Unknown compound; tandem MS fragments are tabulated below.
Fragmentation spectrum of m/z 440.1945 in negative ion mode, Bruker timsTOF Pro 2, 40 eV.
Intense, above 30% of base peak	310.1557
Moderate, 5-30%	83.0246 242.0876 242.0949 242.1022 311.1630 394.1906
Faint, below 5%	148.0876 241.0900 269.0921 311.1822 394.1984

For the [M+HCOO]- case the neutral comes to 440.1945 - 44.9982 = 395.1963 Da.
Accurate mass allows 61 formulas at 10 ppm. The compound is C21H25N5O3 (+1.4 ppm, 12 rings plus double bonds).
So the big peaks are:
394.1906 C21H24N5O3-, loss of formic acid from the adduct (CH2O2)
310.1557 C18H20N3O2-, loss of C4H6N2O3
242.0949 C13H12N3O2-, loss of C9H14N2O3
83.0246 C3H3N2O-, loss of C19H23N3O4
Substructures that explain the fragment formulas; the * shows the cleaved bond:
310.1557 *C1(NC(=O)c2ccc3c(c2)[nH]c(=O)n3C2CCCC2)CCCC1
242.0949 *NC(=O)c1ccc2c(c1)[nH]c(=O)n2C1CCCC1
83.0246 *c1noc(C)n1
ID: Cc1nc(C2(NC(=O)c3ccc4c(c3)[nH]c(=O)n4C3CCCC3)CCCC2)no1  FORMULA: C21H25N5O3
